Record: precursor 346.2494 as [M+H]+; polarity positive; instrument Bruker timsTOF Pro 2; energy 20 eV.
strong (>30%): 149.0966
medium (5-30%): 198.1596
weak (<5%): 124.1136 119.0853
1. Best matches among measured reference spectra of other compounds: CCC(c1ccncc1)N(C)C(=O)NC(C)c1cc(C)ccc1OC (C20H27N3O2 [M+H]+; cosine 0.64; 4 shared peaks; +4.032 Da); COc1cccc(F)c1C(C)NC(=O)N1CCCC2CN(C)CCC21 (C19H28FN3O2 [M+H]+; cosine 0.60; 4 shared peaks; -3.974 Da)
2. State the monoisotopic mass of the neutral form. 345.2416
3. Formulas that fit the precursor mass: C20H31N3O2 (+1.4 ppm), C10H29F2N9O2 (+2.6 ppm), C13H28FN9O (+5.9 ppm); 14 CHNOPSFCl formulas within 10 ppm
4. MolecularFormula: C20H31N3O2
5. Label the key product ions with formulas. 198.1596 C10H20N3O+, 149.0966 C10H13O+
6. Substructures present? amide; methoxy; secondary amine; tertiary amine; benzene ring; piperidine
7. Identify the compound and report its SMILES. COc1ccc(C)cc1C(C)NCC(=O)NC1CCN(C2CC2)CC1
8. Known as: N-(1-cyclopropylpiperidin-4-yl)-2-{[(1S)-1-(2-methoxy-5-methylphenyl)ethyl]amino}acetamide
